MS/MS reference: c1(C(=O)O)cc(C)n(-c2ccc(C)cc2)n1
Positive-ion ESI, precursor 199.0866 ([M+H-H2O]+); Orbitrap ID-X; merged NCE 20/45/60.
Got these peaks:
Abundant [30-100%]: 155.060 [C10H7N2+]	156.068 [C10H8N2+]. Less abundant [5-30%]: 86.003	91.054 [C7H7+]	95.049	103.054	130.065	199.087 [C12H11N2O+].
